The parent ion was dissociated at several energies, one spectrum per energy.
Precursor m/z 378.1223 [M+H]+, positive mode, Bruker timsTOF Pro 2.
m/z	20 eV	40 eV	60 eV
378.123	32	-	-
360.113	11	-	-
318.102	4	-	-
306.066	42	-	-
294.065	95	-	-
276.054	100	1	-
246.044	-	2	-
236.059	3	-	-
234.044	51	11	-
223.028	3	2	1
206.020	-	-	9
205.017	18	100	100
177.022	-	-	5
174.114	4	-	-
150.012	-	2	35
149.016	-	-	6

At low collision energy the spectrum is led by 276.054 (C13H11ClN3O2+); at high energy, 205.017 (C10H6ClN2O+) takes over.
Which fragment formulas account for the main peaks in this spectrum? 360.113 C18H19ClN3O3+; 306.066 C14H13ClN3O3+; 294.065 C13H13ClN3O3+; 276.054 C13H11ClN3O2+; 234.044 C11H9ClN3O+; 205.017 C10H6ClN2O+. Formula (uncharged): C18H20ClN3O4. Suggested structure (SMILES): C(CC(=O)O)N(C(=O)c1cc(-c2ccc(Cl)cc2)n[nH]1)C1CCOCC1. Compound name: 3-{1-[3-(4-chlorophenyl)-1H-pyrazol-5-yl]-N-(oxan-4-yl)formamido}propanoic acid.
